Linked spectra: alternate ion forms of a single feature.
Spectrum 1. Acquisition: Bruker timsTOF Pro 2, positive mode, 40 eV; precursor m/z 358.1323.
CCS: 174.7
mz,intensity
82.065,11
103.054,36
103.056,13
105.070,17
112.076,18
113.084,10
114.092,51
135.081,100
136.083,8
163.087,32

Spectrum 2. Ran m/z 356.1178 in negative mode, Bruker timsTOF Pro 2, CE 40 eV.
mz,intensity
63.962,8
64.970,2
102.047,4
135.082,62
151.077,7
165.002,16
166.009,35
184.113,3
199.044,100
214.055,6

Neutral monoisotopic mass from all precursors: 357.1250 from 358.1323 as [M+H]+, 357.1251 from 356.1178 as [M-H]-.
1. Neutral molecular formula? C16H23NO6S
2. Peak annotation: from the [M-H]- precursor, 199.044 C9H11O3S-, 166.009 C8H6O2S-, 165.002 C8H5O2S-, 135.082 C9H11O-, 63.962 O2S-
3. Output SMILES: COCCc1ccc(S(=O)(=O)N2CCCC2(COC)C(=O)O)cc1
